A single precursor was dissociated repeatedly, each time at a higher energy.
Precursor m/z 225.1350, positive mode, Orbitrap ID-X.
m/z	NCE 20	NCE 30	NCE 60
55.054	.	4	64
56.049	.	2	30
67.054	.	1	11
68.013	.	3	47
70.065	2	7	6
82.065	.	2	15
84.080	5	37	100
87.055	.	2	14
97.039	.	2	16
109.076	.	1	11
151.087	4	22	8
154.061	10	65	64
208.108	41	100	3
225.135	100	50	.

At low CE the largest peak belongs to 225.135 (C10H17N4O2+); by high CE, 84.080 (C5H10N+) is largest.
Question: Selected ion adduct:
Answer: [M+H]+
Question: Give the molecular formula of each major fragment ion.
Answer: 208.108 C10H14N3O2+; 154.061 C6H8N3O2+; 97.039 C4H5N2O+; 84.080 C5H10N+; 82.065 C5H8N+; 67.054 C5H7+; 56.049 C3H6N+; 55.054 C4H7+
Question: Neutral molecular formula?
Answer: C10H16N4O2
Question: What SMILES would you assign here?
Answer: Cn1c(=O)cc(N2CCC(N)CC2)[nH]c1=O
